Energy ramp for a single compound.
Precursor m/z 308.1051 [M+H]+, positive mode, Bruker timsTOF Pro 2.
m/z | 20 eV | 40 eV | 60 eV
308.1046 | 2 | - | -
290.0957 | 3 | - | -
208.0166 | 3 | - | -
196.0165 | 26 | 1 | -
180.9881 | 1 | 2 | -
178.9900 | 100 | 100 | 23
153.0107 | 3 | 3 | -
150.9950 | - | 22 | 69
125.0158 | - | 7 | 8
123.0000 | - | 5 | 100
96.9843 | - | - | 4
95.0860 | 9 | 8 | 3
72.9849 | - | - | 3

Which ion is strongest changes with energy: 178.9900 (C9H4ClO2+) at the low end, 123.0000 (C7H4Cl+) at the high end.
{"formula": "C16H18ClNO3", "smiles": "O=C(NCCC1(CO)CCC1)c1ccc(Cl)c2occc12"}
